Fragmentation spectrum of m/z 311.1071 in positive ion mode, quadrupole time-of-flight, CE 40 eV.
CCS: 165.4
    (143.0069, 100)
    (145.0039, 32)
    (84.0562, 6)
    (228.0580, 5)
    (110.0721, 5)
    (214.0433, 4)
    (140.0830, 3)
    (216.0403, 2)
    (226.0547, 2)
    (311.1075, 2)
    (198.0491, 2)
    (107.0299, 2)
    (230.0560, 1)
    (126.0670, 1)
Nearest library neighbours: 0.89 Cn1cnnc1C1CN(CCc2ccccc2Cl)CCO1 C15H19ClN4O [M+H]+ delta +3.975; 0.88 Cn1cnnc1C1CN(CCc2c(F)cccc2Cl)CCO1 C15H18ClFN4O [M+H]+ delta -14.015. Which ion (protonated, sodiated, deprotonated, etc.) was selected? [M+H]+. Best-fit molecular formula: C14H16ClFN4O. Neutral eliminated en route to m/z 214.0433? C4H7N3. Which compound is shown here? 4-[(3-chloro-2-fluorophenyl)methyl]-2-(4-methyl-4H-1,2,4-triazol-3-yl)morpholine. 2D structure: Cn1cnnc1C1CN(Cc2cccc(Cl)c2F)CCO1.
